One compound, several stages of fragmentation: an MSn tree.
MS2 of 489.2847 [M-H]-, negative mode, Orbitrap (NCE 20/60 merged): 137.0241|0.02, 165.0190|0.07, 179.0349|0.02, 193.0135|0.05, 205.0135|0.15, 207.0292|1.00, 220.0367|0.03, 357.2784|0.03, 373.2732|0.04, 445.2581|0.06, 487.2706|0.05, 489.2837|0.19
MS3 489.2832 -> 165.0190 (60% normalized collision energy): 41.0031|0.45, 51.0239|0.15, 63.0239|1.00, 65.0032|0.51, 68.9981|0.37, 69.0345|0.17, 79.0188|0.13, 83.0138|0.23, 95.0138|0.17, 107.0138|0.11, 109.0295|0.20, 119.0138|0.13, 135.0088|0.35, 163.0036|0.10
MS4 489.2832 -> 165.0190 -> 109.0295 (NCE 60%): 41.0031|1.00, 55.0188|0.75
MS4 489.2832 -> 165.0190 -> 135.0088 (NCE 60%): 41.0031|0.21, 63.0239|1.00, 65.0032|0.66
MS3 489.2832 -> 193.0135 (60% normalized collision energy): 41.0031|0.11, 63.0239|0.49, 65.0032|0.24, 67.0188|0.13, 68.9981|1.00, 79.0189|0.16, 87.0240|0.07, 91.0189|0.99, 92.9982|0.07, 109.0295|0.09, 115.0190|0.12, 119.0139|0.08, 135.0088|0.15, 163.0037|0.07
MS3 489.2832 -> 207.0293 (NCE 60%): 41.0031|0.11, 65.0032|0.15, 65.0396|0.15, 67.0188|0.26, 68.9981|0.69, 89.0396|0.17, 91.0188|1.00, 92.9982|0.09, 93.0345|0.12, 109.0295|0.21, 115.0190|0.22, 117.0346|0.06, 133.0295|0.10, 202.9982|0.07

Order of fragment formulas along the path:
C28H41O7- -(C20H36O3)-> C8H5O4- -(C2O2)-> C6H5O2-
C28H41O7- -(C20H36O3)-> C8H5O4- -(CH2O)-> C7H3O3-
C28H41O7- -(C19H36O2)-> C9H5O5-
C28H41O7- -(C18H34O2)-> C10H7O5-
Suggest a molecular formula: C28H42O7. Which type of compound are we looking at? Prenol lipids / Sesquiterpenoids. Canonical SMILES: CC(C)CC(c1c(O)c(C=O)c(O)c(C=O)c1O)C1CCC(C)(O)C2CC(C(C)(C)O)CCC12C. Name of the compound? Macrocarpal J. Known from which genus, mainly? Eucalyptus.
